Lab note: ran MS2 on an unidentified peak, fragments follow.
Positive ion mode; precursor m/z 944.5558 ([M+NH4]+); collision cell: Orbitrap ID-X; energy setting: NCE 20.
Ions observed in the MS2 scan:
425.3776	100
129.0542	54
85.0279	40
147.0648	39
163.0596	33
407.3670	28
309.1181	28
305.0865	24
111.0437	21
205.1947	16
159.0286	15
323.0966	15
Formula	C48H78O17
Class	Terpene glycosides
Smiles	CC1OC(OC2C(OC3C(OC4CCC5(C)C(CCC6(C)C5CC=C5C7CC(C)(C)CC(O)C7(C)CCC56C)C4(C)C)OC(C(=O)O)C(O)C3O)OC(CO)C(O)C2O)C(O)C(O)C1O
Main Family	Fabaceae
